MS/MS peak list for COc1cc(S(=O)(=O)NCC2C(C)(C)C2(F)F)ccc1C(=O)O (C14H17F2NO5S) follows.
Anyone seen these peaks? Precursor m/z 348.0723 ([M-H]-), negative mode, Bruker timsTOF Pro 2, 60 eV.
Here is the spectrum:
peaks = [(63.961, 3, "O2S-"), (64.969, 3, "HO2S-"), (78.973, 4, "HNO2S-"), (79.981, 33, "H2NO2S-"), (92.027, 23, "C6H4O-"), (107.038, 81), (107.050, 40, "C7H7O-"), (108.021, 9, "C6H4O2-"), (109.030, 6, "C6H5O2-"), (122.061, 13), (123.045, 5, "C7H7O2-"), (156.013, 7, "C6H6NO2S-"), (156.023, 2), (171.002, 100), (186.023, 48, "C7H8NO3S-")]
Collision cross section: 174.2
